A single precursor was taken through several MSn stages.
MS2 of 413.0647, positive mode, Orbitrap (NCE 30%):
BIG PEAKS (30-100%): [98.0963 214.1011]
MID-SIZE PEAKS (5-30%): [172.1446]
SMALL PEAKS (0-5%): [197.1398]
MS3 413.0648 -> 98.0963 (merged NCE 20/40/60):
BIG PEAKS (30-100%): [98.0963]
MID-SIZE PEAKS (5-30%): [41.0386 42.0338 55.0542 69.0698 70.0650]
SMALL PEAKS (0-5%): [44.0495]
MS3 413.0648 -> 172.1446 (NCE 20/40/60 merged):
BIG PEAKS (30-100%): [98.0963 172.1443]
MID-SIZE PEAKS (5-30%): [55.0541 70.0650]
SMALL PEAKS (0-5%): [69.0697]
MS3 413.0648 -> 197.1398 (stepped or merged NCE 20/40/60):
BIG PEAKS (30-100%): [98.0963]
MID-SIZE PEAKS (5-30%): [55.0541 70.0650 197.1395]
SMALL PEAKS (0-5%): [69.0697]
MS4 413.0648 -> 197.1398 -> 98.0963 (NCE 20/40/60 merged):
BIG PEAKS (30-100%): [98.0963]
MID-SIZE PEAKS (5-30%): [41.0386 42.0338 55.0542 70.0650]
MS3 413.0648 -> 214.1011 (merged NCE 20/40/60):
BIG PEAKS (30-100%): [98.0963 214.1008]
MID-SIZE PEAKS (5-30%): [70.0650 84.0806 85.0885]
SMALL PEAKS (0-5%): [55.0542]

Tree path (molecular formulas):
C16H22BrN4O2S+ -(C10H10BrN3O2S)-> C6H12N+
C16H22BrN4O2S+ -(C8H4BrNOS)-> C8H18N3O+
C16H22BrN4O2S+ -(C7H6BrNO)-> C9H16N3OS+
adduct	[M+H]+
formula	C16H21BrN4O2S
smiles	O=C(CCN1CCCCC1)NNC(=S)NC(=O)c1ccc(Br)cc1
